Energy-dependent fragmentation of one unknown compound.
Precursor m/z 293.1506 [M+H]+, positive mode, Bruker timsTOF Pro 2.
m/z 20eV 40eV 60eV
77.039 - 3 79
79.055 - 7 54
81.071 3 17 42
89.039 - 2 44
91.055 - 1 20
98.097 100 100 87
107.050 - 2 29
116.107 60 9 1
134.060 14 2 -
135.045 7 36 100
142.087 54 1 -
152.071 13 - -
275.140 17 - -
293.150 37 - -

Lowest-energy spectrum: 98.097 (C6H12N+) on top. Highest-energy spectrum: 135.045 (C8H7O2+) on top.
fragments	275.140 C15H19N2O3+; 152.071 C8H10NO2+; 142.087 C7H12NO2+; 135.045 C8H7O2+; 134.060 C8H8NO+; 116.107 C6H14NO+; 107.050 C7H7O+; 98.097 C6H12N+
formula	C15H20N2O4
smiles	CC1CC(O)CN(C(=O)NCc2cccc(C(=O)O)c2)C1
name	rac-3-({[(3R,5S)-3-hydroxy-5-methylpiperidine-1-carbonyl]amino}methyl)benzoic acid
